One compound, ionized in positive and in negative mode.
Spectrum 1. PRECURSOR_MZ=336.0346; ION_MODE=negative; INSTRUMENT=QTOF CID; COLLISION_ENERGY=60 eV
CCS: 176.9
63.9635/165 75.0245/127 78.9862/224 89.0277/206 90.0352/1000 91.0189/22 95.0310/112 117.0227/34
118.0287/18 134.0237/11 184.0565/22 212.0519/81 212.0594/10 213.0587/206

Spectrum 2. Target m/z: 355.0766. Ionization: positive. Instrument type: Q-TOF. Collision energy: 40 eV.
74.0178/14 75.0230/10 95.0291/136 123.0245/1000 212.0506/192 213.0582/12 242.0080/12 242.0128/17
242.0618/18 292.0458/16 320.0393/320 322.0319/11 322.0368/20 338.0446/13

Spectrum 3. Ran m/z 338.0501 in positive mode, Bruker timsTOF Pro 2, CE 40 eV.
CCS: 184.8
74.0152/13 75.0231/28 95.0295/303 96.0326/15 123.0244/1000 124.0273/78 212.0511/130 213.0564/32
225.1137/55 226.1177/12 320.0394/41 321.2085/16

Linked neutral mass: 337.0419 from 336.0346 as [M-H]-, 337.0428 from 355.0766 as [M+NH4]+, 337.0428 from 338.0501 as [M+H]+
1. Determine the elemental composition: C15H12FNO5S
2. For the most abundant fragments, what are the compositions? from the [M-H]- precursor, 95.0310 C6H4F-; 90.0352 C6H4N-; 78.9862 CH3O2S-; 75.0245 C6H3-; 63.9635 O2S-
3. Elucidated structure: O=C(O)c1cc(NC(=O)c2cccc(F)c2)cc(S(C)(=O)=O)c1
